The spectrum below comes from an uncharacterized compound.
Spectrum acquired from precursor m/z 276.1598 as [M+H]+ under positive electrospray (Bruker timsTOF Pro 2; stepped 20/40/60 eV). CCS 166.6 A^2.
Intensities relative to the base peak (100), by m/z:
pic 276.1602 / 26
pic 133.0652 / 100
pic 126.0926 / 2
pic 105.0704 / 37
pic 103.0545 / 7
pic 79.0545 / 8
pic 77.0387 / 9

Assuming [M+H]+, what neutral mass results? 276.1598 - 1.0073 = 275.1525 Da.
For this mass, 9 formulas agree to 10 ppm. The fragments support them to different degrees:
C9H21N7OS -1.1 ppm, 33%
C16H21NO3 +1.4 ppm, 99%
C14H23F2NS +2.2 ppm, 33%
C10H22N5O2P +5.1 ppm, 33%
C14H18FN5 -7.6 ppm, 37%
C16H21NO3 accounts for the largest share of fragment intensity and is selected (+1.4 ppm, RDBE 7).
Consistent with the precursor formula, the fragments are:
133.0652 C9H9O+, loss of C7H13NO2
105.0704 C8H9+, loss of C8H13NO3
103.0545 C8H7+, loss of C8H15NO3
79.0545 C6H7+, loss of C10H15NO3
77.0387 C6H5+, loss of C10H17NO3; phenyl
Candidate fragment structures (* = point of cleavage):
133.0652 *C(=O)c1ccc(C)c(C)c1
105.0704 *c1ccc(C)c(C)c1
103.0545 *c1ccc(C)c(C)c1
Candidate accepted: OC(=O)C1CCN(C(=O)c2ccc(C)c(C)c2)CC1C, C16H21NO3.
WARNING: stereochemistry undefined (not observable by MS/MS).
